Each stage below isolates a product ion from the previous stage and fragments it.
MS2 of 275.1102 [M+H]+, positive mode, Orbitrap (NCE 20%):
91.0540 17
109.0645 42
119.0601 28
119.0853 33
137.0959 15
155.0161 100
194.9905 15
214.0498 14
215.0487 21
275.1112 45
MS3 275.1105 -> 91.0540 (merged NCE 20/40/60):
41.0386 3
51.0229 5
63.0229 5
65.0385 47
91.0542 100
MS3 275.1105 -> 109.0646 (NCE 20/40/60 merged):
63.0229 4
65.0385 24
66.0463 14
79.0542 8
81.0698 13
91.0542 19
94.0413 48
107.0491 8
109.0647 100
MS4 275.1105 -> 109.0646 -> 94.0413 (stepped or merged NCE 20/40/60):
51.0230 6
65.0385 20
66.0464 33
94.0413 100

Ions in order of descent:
C16H19O2S+ -(C9H12O2S)-> C7H7+
So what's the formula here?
C16H18O2S
Please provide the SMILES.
Cc1ccc(S(=O)(=O)c2c(C)cc(C)cc2C)cc1
